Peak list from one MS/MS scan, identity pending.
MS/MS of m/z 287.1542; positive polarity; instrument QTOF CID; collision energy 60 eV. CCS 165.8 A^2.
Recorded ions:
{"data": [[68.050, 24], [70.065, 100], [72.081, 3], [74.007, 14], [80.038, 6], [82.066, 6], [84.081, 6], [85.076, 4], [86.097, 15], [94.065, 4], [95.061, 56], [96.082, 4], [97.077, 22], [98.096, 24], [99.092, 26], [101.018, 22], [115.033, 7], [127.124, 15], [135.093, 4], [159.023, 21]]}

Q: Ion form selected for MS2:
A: [M+H]+
Q: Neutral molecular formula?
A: C12H22N4O2S
Q: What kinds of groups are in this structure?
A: secondary amine, sulfonamide, pyrrolidine, imidazole
Q: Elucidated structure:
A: CCCN(C1CCNC1)S(=O)(=O)c1cn(C)c(C)n1
